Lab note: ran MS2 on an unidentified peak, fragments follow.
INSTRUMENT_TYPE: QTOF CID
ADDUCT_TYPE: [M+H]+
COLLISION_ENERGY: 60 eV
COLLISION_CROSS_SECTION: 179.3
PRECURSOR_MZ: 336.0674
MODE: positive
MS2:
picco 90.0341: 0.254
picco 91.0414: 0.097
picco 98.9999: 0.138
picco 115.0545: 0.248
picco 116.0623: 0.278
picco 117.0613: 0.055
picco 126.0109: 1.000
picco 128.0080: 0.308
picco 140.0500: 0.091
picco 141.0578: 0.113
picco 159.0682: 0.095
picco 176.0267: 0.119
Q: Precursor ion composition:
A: C16H16Cl2N3O+
Q: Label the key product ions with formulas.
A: 176.0267 C10H7ClN+; 141.0578 C10H7N+; 140.0500 C10H6N+; 126.0109 C6H5ClN+; 116.0623 C9H8+; 115.0545 C9H7+; 91.0414 C6H5N+; 90.0341 C6H4N+
Q: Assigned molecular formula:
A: C16H15Cl2N3O
Q: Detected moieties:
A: urea, benzene ring, pyridine, aryl chloride
Q: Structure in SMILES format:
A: O=C(NCc1ccc(Cl)cn1)N1CCc2c(Cl)cccc2C1
